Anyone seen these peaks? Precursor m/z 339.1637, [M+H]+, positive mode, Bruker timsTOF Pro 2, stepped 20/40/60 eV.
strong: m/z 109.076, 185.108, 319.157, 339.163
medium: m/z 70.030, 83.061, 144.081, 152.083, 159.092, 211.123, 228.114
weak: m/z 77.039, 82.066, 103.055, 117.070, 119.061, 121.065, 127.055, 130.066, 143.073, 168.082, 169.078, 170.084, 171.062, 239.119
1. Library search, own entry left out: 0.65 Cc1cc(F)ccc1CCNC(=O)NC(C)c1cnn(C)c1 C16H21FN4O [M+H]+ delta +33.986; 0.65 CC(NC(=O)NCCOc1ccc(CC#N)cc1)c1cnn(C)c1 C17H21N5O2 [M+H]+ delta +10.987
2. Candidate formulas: C9H20F2N10S (+0.9 ppm), C16H20F2N4O2 (+2.9 ppm), C10H22N6O7 (+4.2 ppm), C9H17F3N10O (+7.5 ppm), C19H27FS2 (+7.7 ppm); 43 CHNOPSFCl formulas within 10 ppm
3. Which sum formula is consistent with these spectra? C16H20F2N4O2
4. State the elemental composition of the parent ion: C16H21F2N4O2+
5. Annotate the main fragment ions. 319.157 C16H20FN4O2+; 109.076 C6H9N2+; 83.061 C4H7N2+
6. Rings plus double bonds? 8
7. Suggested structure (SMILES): CC(NC(=O)NC(C)c1cnn(C)c1)c1cccc(OC(F)F)c1
